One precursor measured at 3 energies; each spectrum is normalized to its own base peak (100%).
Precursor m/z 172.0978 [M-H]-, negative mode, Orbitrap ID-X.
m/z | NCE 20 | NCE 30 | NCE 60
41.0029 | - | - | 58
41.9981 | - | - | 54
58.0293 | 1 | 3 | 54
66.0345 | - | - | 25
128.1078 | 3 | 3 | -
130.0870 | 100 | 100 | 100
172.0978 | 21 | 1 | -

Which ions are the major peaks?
130.0870 C6H12NO2-; 66.0345 C4H4N-; 58.0293 C2H4NO-; 41.9981 CNO-; 41.0029 C2HO-
Best-fit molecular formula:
C8H15NO3
So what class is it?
Organic acids and derivatives > Carboxylic acids and derivatives > Amino acids, peptides, and analogues
Annotated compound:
N-Acetyl-L-leucine
Write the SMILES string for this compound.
CC(=O)NC(CC(C)C)C(=O)O
Organism(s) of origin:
Phaseolus vulgaris, Mus musculus
